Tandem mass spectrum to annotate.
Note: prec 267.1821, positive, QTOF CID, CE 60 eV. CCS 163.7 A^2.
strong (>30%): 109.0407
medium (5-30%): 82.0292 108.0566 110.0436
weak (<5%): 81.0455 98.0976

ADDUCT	[M+H]+
NEUTRAL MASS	266.1743
PRECURSOR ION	C13H23N4O2+
FRAGMENTS	109.0407 C5H5N2O+; 108.0566 C5H6N3+; 82.0292 C4H4NO+
FORMULA	C13H22N4O2
RDBE	5
GROUPS	amide; alcohol; tertiary amine; piperidine; pyrazole
SMILES	Cn1cc(C(=O)NC(CO)CN2CCCCC2)cn1
